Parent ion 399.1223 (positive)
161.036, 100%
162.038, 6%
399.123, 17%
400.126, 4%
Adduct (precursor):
[M+H]+
What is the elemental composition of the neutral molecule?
C20H19ClN4O3
Elemental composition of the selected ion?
C20H20ClN4O3+
Degree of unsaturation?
13
Functional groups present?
amide, benzene ring, imidazole, aryl chloride
What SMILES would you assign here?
C1CCN(C(=O)c2ccc(Cl)cc2)CCN1C(=O)c1ccc2[nH]c(=O)[nH]c2c1
Identity:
5-[4-(4-chlorobenzoyl)-1,4-diazepane-1-carbonyl]-2,3-dihydro-1H-1,3-benzodiazol-2-one
MS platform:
Bruker timsTOF Pro 2
Energy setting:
20 eV
CCS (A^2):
195.7
